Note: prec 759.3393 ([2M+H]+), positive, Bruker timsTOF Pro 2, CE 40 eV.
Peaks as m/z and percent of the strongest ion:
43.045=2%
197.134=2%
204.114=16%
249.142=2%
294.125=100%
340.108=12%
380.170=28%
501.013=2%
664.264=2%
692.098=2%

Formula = C20H21N5O3
Fragments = 380.170 C20H22N5O3+, 294.125 C17H16N3O2+, 204.114 C11H14N3O+
Smiles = COc1ccccc1-c1nnc(CNc2ccccc2CN2CCNC2=O)o1
